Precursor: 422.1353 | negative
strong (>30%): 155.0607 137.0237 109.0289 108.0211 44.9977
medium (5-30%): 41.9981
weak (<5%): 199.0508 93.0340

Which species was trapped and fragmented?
[M+HCOO]-
Monoisotopic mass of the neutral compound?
377.1376
Best-fit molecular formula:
C21H19N3O4
Note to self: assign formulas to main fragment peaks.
155.0607 C10H7N2-, 109.0289 C6H5O2-, 93.0340 C6H5O-, 44.9977 CHO2-, 41.9981 CNO-
Are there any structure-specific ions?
41.9981 = cyanate
Functional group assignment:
amide, benzene ring, pyridine
Any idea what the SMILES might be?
CC(Oc1ccc2c(c1)OCO2)C(=O)NCc1cccnc1-c1ccncc1
MS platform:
Orbitrap ID-X
Energy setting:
NCE 60%
